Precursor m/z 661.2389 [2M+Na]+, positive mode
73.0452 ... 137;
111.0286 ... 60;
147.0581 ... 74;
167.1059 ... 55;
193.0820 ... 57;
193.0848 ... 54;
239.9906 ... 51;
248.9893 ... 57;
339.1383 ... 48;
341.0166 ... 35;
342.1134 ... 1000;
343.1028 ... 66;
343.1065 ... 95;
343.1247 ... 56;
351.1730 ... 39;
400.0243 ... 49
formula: C17H21NO3S
fragments: 342.1134 C17H21NNaO3S+, 193.0848 C11H13O3+, 167.1059 C10H15O2+
rdbe: 8
smiles: CCOc1ccc(C(=O)NC(C)c2cccs2)cc1OCC
instrument: Bruker timsTOF Pro 2
collision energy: 60 eV
ccs: 258.7
